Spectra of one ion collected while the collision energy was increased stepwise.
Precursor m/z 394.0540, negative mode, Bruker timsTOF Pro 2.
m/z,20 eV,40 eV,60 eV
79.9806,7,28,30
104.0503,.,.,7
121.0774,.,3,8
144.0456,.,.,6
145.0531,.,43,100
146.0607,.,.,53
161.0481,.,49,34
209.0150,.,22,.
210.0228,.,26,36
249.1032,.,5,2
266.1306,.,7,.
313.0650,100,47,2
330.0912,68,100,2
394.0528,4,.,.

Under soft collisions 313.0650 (C16H13N2O3S-) leads; under hard collisions 145.0531 (C9H7NO-) leads.
1. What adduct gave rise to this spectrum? [M-H]-
2. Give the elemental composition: C16H17N3O5S2
3. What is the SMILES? NS(=O)(=O)Cc1ccc(NS(=O)(=O)c2ccc3c(c2)CCC(=O)N3)cc1
